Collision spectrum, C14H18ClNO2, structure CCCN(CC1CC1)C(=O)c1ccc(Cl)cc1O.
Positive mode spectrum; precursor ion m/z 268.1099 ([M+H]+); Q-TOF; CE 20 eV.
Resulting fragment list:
268.1106 100
226.0637 2
214.0634 40
154.9902 58
154.0059 3
114.1281 53
72.0808 9
CCS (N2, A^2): 159.6
